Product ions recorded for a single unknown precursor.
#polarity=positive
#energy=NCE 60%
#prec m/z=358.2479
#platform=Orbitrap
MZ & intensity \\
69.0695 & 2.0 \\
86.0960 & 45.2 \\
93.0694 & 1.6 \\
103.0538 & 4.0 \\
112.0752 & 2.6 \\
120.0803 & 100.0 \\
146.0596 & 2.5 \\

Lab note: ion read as [M+H]+, so M = 358.2479 - 1.0073 = 357.2406 Da.
Tolerance 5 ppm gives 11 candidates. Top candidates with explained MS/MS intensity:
C14H28FN9O +1.5 ppm, 98%
C21H31N3O2 -2.8 ppm, 100%
C17H27N9 +4.7 ppm, 97%
Fragment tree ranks C21H31N3O2 first (-2.8 ppm, RDBE 8).
Major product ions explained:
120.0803 C8H10N+, loss of C13H22N2O2; phenylalanine immonium
103.0538 C8H7+, loss of C13H25N3O2
86.0960 C5H12N+, loss of C16H20N2O2
The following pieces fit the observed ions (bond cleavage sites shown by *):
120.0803 *NC(*)Cc1ccccc1
103.0538 *C(*)Cc1ccccc1
86.0960 *N1CCCCC1
What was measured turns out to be O=C(NC1CCCCC1)NC(Cc1ccccc1)C(=O)N1CCCCC1, i.e. C21H31N3O2.
